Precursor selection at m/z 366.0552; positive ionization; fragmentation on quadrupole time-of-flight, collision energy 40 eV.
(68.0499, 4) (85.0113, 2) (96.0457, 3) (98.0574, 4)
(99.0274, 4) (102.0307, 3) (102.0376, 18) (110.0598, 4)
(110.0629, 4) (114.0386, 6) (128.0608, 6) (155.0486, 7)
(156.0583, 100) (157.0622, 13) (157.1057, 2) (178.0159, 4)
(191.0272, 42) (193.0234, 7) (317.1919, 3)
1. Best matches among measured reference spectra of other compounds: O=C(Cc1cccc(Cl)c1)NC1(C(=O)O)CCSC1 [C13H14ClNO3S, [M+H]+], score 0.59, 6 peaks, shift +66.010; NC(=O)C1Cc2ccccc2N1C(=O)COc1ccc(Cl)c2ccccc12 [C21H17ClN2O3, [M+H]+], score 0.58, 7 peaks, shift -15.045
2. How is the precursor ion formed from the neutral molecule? [M+H]+
3. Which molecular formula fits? C17H16ClNO4S
4. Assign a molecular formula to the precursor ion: C17H17ClNO4S+
5. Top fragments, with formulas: 191.0272 C11H8ClO+; 178.0159 C5H8NO4S+; 155.0486 C11H7O+; 128.0608 C10H8+; 114.0386 C5H8NS+; 102.0376 C4H8NS+; 99.0274 C5H7S+; 68.0499 C4H6N+
6. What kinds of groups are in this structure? carboxylic acid; amide; thioether; benzene ring; aryl chloride
7. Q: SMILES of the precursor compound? O=C(COc1ccc(Cl)c2ccccc12)NC1(C(=O)O)CCSC1
